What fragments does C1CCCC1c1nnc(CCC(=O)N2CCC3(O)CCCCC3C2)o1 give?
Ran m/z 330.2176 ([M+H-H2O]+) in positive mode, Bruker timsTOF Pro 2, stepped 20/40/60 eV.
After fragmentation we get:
++ 5 to 30%: [67.0547 [C5H7+]; 77.0389 [C6H5+]; 79.0547 [C6H7+]; 93.0705 [C7H9+]; 94.0657 [C6H8N+]; 100.0399; 121.1021 [C9H13+]; 138.1283 [C9H16N+]; 222.1235 [C11H16N3O2+]]
+++ over 30%: [193.0980 [C10H13N2O2+]; 210.1240 [C10H16N3O2+]; 330.2177 [C19H28N3O2+]]
CCS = 190.0
